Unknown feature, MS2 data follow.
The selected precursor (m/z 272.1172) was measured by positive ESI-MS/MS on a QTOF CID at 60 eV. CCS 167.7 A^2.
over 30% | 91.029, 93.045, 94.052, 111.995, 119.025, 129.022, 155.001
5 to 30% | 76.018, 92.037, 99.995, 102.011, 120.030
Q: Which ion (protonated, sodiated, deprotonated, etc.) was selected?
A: [M+H]+
Q: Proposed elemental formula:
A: C12H18ClN3O2
Q: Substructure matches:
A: alcohol, urea, pyridine, aryl chloride
Q: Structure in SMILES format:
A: CC(C)(C)C(CO)NC(=O)Nc1cncc(Cl)c1
